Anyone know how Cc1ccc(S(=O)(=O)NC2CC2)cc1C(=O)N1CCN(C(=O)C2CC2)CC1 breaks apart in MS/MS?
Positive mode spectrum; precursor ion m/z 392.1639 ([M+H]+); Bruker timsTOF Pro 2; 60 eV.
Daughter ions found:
+++ [over 30%]	89.039; 90.047; 118.041; 130.065; 238.054
++ [5 to 30%]	91.054; 128.062; 129.070; 131.073; 131.086; 164.017; 183.012
CCS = 184.7
